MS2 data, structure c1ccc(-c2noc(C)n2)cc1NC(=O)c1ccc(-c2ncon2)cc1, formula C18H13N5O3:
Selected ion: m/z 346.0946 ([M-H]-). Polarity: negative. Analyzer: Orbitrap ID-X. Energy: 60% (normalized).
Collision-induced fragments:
MID-SIZE PEAKS [5-30%]: [90.0344 [C6H4N-], 131.0483 [C7H5N3-], 273.0652, 274.0728]
BIG PEAKS [30-100%]: [69.0089 [C2HN2O-], 117.0453 [C7H5N2-], 132.0561 [C7H6N3-], 158.0354 [C8H4N3O-]]
